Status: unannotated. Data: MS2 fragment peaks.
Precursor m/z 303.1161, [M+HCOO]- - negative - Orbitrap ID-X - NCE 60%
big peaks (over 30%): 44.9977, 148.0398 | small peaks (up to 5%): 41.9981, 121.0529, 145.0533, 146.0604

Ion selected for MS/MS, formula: C13H17F2N2O4-. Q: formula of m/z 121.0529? C7H7NO-. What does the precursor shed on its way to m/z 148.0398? C5H11F2NO2. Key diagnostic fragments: 41.9981 = cyanate. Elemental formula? C12H16F2N2O2. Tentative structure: Cc1ccc(NC(=O)C(C)N)cc1OCC(F)F.
